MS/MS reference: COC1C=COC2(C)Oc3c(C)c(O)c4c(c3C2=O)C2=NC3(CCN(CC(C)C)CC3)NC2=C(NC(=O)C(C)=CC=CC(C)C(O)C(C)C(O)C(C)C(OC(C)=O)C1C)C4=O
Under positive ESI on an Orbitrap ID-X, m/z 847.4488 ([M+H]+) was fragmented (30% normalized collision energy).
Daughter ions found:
95.049 19
95.085 47 C7H11+
107.085 29 C8H11+
112.112 100 C7H14N+
123.080 62
151.075 99
163.111 48
191.106 33
322.082 21
